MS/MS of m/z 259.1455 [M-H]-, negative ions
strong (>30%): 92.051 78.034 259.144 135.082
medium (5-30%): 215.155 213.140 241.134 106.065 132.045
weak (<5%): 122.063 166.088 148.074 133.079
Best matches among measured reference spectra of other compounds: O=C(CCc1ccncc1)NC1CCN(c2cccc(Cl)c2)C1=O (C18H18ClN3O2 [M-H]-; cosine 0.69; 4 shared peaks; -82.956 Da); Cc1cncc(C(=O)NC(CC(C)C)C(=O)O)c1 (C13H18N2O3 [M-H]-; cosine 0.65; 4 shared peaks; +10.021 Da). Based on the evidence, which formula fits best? C15H20N2O2. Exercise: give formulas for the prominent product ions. 135.082 C9H11O-; 92.051 C6H6N-; 78.034 C5H4N-. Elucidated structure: c1ccncc1CN1C(C(=O)O)CC2CCCCC21. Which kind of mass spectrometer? Bruker timsTOF Pro 2. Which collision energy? 40 eV. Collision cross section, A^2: 163.5.
